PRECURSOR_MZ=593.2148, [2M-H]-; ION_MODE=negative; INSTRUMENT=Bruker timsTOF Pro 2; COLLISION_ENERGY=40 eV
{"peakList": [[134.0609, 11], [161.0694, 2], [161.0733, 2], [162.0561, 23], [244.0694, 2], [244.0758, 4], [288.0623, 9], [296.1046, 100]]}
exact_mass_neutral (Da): 297.1113
Which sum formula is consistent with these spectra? C16H15N3O3
Which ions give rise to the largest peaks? 296.1046 C16H14N3O3-; 162.0561 C9H8NO2-; 134.0609 C8H8NO-
Proposed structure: CC(C(=O)NCc1cccnc1)n1c(=O)oc2ccccc21
